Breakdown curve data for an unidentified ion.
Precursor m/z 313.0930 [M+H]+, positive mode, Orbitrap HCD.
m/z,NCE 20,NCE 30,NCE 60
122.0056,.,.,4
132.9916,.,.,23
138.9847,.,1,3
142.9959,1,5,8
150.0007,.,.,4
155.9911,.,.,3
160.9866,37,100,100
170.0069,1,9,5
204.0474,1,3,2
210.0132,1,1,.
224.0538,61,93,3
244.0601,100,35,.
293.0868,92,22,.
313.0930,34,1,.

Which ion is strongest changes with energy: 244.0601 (C11H12F2NOS+) at the low end, 160.9866 (C6H3F2OS+) at the high end.
Q: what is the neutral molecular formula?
C13H14F2N4OS
Tentative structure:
O=C(c1ccsc1C(F)F)N1CCCC(n2cncn2)C1
